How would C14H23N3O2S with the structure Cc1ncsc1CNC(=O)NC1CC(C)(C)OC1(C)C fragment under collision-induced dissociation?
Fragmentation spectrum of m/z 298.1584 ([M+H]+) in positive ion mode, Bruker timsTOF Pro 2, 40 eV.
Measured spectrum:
Product m/z = 100.022 102.038 112.022 113.030 155.028 298.159
height = 0.05 0.03 0.07 0.07 1.00 0.04
assignment = [C4H6NS+] - [C5H6NS+] [C5H7NS+] [C6H7N2OS+] [C14H24N3O2S+]
